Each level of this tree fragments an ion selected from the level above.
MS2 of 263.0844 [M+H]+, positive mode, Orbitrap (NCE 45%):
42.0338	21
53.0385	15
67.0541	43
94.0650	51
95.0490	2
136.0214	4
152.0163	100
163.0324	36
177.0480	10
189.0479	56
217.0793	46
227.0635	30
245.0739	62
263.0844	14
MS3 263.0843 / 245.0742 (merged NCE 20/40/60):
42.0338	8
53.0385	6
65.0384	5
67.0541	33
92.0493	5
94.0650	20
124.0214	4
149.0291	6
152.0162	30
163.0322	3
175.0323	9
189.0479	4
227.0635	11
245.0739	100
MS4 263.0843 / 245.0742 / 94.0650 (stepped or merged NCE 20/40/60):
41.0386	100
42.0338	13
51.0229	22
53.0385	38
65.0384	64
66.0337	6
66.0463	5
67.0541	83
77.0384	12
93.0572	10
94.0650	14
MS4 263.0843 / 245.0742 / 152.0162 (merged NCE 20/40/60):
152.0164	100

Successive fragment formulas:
C13H15N2O2S+, minus H2O gives C13H13N2OS+, minus C7H5NOS gives C6H8N+
1. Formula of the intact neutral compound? C13H14N2O2S
2. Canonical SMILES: O=C(O)C1CCCN(c2nc3ccccc3s2)C1
